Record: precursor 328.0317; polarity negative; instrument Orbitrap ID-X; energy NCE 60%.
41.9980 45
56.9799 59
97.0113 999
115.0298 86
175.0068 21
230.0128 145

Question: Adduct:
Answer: [M-H]-
Question: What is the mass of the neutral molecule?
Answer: 329.0390
Question: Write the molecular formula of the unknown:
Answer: C16H12ClN3OS
Question: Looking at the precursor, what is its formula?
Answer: C16H11ClN3OS-
Question: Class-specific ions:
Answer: 41.9980 = cyanate
Question: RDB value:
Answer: 12
Question: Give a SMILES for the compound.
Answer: Cc1ccc(C(=O)Nc2cnc(-c3cccc(Cl)c3)nc2)s1
